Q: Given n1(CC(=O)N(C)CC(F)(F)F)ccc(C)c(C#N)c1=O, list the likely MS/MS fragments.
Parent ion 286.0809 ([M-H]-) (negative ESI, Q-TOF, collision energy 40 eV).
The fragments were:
STRONG	145.042; 132.033
MEDIUM	118.029; 105.023; 104.039; 89.015
WEAK	173.034
CCS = 158.1
